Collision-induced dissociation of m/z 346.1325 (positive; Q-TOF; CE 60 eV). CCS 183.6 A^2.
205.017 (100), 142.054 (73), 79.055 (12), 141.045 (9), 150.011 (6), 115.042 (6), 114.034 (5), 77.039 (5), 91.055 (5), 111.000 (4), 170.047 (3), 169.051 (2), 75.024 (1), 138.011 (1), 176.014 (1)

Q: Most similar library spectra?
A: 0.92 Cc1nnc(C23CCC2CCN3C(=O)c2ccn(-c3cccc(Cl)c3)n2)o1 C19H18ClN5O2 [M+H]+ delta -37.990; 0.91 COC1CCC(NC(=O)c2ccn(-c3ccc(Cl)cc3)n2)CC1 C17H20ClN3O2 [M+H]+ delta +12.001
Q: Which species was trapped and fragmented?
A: [M+H]+
Q: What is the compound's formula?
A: C18H20ClN3O2
Q: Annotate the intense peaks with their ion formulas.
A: 205.017 C10H6ClN2O+; 141.045 C9H5N2+; 79.055 C6H7+
Q: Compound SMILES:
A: O=C(c1ccn(-c2ccc(Cl)cc2)n1)N1CCC(O)C12CCCC2
